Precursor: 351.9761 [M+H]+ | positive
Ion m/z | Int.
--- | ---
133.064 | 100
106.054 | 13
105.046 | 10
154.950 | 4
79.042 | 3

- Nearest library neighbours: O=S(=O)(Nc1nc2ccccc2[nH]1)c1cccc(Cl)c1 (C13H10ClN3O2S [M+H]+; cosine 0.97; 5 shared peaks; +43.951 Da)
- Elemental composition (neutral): C13H10BrN3O2S
- Main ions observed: 154.950 C6H4Br+
- What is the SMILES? O=S(=O)(Nc1nc2ccccc2[nH]1)c1cccc(Br)c1
- Name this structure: N-(1H-1,3-benzodiazol-2-yl)-3-bromobenzene-1-sulfonamide
- MS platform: Bruker timsTOF Pro 2
- Collision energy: 60 eV
- CCS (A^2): 166.4
